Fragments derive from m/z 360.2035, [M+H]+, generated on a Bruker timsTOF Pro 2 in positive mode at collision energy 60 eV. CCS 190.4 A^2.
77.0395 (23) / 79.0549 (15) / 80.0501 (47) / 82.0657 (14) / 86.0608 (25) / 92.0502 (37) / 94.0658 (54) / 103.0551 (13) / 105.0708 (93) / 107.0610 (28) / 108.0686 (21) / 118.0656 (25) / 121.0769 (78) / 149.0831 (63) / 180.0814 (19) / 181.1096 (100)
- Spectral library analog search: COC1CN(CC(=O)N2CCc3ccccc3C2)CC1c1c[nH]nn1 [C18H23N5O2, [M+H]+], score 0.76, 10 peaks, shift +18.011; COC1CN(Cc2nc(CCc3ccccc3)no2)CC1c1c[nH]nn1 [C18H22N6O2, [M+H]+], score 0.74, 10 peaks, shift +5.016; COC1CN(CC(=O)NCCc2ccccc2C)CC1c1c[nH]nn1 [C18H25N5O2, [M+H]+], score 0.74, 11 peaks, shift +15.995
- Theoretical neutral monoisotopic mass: 359.1957
- Candidate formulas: C18H25N5O3 (+1.3 ppm), C15H26FN5O4 (-1.8 ppm), C13H26ClN9O (+3.7 ppm), C17H30ClN3O3 (-3.7 ppm); 40 CHNOPSFCl formulas within 10 ppm
- Formula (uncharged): C18H25N5O3
- State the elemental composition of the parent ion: C18H26N5O3+
- Telltale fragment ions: 77.0395 = phenyl
- Structure, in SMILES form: COCc1ccccc1CNC(=O)CN1CC(OC)C(c2c[nH]nn2)C1
